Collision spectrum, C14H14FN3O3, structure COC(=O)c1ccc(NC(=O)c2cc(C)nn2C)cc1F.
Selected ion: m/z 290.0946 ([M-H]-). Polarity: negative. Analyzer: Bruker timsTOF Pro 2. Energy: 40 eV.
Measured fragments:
dominant [30-100%]: 135.0129,136.0207,194.0260. intermediate [5-30%]: 95.0611,116.0150,146.0256,174.0189,231.0816.
